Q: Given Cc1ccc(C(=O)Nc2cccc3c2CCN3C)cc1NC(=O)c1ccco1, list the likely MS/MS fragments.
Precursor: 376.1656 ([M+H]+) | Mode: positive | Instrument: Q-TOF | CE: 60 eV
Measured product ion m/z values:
77.039 27 C6H5+
79.054 26
81.033 22
95.013 100 C5H3O2+
107.049 16
117.057 18 C8H7N+
127.055 14
129.067 13
132.079 19 C9H10N+
144.081 38 C10H10N+
145.072 12
148.076 12 C9H10NO+
157.059 12
172.076 45 C11H10NO+
200.071 59 C12H10NO2+
228.066 30 C13H10NO3+
